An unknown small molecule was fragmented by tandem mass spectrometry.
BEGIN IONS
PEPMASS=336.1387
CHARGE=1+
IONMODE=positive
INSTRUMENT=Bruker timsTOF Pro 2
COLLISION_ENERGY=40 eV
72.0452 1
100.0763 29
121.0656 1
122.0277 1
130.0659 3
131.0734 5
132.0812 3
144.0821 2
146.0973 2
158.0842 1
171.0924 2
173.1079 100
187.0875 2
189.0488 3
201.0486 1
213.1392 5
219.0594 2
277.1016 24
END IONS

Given [M+H]+, one obtains M = 336.1387 - 1.0073 = 335.1314 Da.
Neutral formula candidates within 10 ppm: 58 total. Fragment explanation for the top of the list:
C11H16F3N7O2 -1.0 ppm, 100%
C14H15F2N7O +2.4 ppm, 99%
C12H20F2N5O2P -2.5 ppm, 100%
C16H21N3O3S +3.2 ppm, 100%
C14H23FNO5P +4.9 ppm, 100%
Fragment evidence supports C16H21N3O3S and C11H16F3N7O2 equally; accepted formula C16H21N3O3S at +3.2 ppm with RDBE 8.
Sub-formulas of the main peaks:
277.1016 C14H17N2O2S+, loss of C2H5NO
173.1079 C11H13N2+, loss of C5H9NO3S
100.0763 C5H10NO+, loss of C11H12N2O2S
Substructure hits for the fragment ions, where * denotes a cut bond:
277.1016 *CCCS(=O)(=O)c1nccn1-c1ccc(C)cc1C
173.1079 *c1nccn1-c1ccc(C)cc1C
100.0763 *CCCNC(C)=O
Here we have N-(3-{[1-(2,4-dimethylphenyl)-1H-imidazol-2-yl]sulfonyl}propyl)acetamide, C16H21N3O3S, whose SMILES is c1(C)cc(C)ccc1-n1ccnc1S(=O)(=O)CCCNC(C)=O.
